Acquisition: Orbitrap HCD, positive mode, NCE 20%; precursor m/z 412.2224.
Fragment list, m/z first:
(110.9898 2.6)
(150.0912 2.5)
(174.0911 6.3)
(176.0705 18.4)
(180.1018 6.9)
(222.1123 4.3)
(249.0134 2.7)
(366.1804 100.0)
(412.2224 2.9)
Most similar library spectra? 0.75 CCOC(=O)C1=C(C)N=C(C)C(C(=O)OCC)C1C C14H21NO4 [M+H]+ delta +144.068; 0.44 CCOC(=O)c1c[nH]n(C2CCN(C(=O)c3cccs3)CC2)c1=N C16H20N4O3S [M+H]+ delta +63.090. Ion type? [M+H]+. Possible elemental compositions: C19H33F3NO3P (+0.3 ppm), C18H29F4N3O3 (+1.5 ppm), C23H29N3O4 (-1.7 ppm), C16H34FN5O2S2 (+3.2 ppm), C12H30F4N7O2P (+4.0 ppm); 37 CHNOPSFCl formulas within 5 ppm. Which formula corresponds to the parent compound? C23H29N3O4. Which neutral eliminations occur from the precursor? C2H6O (ethanol) to 366.1804. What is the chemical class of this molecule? Organoheterocyclic compounds / Indoles and derivatives. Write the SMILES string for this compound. c12ccc(OC)cc1c(CCNC(=O)CCc1[nH]c(C)c(C(=O)OCC)c1C)c[nH]2. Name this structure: ETHYL 5-(2-{[2-(5-METHOXY-1H-INDOL-3-YL)ETHYL]CARBAMOYL}ETHYL)-2,4-DIMETHYL-1H-PYRROLE-3-CARBOXYLATE.
